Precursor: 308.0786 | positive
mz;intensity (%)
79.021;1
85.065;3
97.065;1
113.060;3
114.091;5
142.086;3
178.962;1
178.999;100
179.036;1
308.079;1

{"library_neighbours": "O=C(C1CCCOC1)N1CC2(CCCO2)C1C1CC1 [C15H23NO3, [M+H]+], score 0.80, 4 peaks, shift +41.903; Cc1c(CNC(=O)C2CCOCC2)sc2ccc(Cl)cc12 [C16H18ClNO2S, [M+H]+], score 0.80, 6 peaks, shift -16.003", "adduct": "[M+H]+", "formula": "C15H17NO2S2", "fragments": "178.999 C9H7S2+; 142.086 C7H12NO2+; 114.091 C6H12NO+", "smiles": "O=C(NCc1cc(-c2ccsc2)cs1)C1CCOCC1", "instrument": "Orbitrap ID-X", "collision_energy": "20% (normalized)"}
